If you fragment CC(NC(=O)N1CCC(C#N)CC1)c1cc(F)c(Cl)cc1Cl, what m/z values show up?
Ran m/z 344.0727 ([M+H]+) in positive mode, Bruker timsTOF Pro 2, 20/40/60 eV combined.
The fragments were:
67.055[8%] [C5H7+]
94.066[32%] [C6H8N+]
99.023[12%]
111.092[61%] [C6H11N2+]
119.030[8%] [C8H4F+]
120.037[40%] [C8H5F+]
135.000[23%] [C8H4Cl+]
136.008[22%]
137.072[100%] [C7H9N2O+]
154.098[41%] [C7H12N3O+]
155.006[48%] [C8H5ClF+]
156.014[30%] [C8H6ClF+]
170.977[10%] [C8H5Cl2+]
190.983[98%] [C8H6Cl2F+]
344.073[40%] [C15H17Cl2FN3O+]
Ion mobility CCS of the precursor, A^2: 178.2
